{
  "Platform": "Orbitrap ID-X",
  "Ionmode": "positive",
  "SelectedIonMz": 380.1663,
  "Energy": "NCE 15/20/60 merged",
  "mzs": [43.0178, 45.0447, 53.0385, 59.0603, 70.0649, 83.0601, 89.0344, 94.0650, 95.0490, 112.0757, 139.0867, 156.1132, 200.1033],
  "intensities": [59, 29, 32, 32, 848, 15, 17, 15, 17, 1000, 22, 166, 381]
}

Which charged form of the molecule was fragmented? [M+H]+. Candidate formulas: C16H22FN7OS (-0.1 ppm), C14H25N3O9 (-0.1 ppm), C14H24F2N5O3P (+1.4 ppm), C21H24F3NS (+2.3 ppm), C13H28F3N3O2S2 (+4.0 ppm); 43 CHNOPSFCl formulas within 5 ppm. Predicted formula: C14H25N3O9. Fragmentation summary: 200.1033 C8H14N3O3+, 156.1132 C7H14N3O+, 112.0757 C6H10NO+, 70.0649 C4H8N+, 59.0603 C2H7N2+, 53.0385 C4H5+, 43.0178 C2H3O+. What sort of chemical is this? Organooxygen compounds / Carbohydrates and carbohydrate conjugates. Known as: Kasuminl. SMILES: CC1OC(OC2C(O)C(O)C(O)C(O)C2O)C(N)CC1N=C(N)C(=O)O.
